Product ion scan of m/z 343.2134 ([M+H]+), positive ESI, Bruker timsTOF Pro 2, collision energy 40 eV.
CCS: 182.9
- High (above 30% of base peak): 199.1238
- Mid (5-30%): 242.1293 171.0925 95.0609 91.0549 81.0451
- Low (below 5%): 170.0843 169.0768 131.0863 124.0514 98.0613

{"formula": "C19H26N4O2", "smiles": "O=C(NCc1nccn1CCCc1ccccc1)NCC1CCCO1", "name": "3-[(oxolan-2-yl)methyl]-1-{[1-(3-phenylpropyl)-1H-imidazol-2-yl]methyl}urea"}
